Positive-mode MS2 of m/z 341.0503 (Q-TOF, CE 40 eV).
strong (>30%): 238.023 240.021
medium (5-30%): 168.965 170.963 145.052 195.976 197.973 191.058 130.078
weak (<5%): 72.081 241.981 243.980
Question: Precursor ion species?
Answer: [M+H]+
Question: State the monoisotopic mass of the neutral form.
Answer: 340.0423
Question: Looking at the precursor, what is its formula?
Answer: C14H18BrN2O3+
Question: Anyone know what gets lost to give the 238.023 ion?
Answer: C3H5NO3
Question: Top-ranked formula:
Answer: C14H17BrN2O3
Question: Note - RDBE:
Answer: 7
Question: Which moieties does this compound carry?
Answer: carboxylic acid; amide; tertiary amine; benzene ring; pyrrolidine; aryl bromide
Question: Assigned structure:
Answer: O=C(O)CNC(=O)C(c1cccc(Br)c1)N1CCCC1
